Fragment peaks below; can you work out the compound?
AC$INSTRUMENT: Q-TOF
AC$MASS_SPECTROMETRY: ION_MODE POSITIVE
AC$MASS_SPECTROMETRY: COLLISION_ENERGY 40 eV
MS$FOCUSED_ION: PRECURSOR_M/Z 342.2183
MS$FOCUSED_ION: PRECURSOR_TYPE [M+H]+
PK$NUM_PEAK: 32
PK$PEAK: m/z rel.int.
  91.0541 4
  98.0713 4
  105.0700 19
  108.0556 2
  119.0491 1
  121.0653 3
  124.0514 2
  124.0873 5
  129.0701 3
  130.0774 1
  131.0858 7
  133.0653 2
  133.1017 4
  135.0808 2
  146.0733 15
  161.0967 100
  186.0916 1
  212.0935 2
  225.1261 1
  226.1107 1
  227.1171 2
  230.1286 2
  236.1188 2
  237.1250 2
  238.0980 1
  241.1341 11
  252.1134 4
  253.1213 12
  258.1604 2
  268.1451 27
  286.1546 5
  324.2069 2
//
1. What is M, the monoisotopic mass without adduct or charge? 341.2103
2. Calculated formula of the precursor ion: C20H28N3O2+
3. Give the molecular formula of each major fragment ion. 268.1451 C16H18N3O+; 161.0967 C11H13O+; 105.0700 C8H9+
4. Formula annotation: C20H27N3O2
5. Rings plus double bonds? 9
6. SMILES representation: CCC(C)n1nc(NC(=O)C2(c3ccc(C)c(OC)c3)CC2)cc1C
